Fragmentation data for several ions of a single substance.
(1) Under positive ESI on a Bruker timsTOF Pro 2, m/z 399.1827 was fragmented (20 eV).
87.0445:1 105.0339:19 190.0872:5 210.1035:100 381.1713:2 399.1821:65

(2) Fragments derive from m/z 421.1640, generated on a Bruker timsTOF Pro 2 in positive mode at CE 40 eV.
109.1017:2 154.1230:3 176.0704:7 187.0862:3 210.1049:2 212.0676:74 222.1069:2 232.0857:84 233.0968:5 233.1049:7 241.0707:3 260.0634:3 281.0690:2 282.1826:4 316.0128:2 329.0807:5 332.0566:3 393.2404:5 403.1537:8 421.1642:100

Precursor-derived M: 398.1754 from 399.1827 as [M+H]+, 398.1748 from 421.1640 as [M+Na]+.
Question: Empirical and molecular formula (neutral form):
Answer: C24H22N4O2
Question: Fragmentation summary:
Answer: from the [M+Na]+ precursor, 403.1537 C24H20N4NaO+; 232.0857 C13H11N3Na+; 212.0676 C11H11NNaO2+
Question: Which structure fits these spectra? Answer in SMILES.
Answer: O=C(CCCNC(=O)c1ccccc1)Nc1ccccc1-c1nc2ccccc2[nH]1
Question: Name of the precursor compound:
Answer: N-[2-(1H-1,3-benzodiazol-2-yl)phenyl]-4-(phenylformamido)butanamide
